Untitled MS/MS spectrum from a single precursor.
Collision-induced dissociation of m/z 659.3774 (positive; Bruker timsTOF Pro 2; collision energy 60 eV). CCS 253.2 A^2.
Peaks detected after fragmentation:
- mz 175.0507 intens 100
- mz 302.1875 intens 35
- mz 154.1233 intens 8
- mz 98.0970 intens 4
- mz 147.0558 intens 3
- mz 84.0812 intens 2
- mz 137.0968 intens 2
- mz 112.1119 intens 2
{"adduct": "[2M+H]+", "fragments": "154.1233 C9H16NO+; 98.0970 C6H12N+", "diagnostic_ions": "84.0812 = tetrahydropyridinium (piperidine type)", "formula": "C17H23N5O2", "rdbe": "9", "smiles": "CCC1(C)CCCN(C(=O)c2ccc(OC)c(-n3cnnn3)c2)C1"}
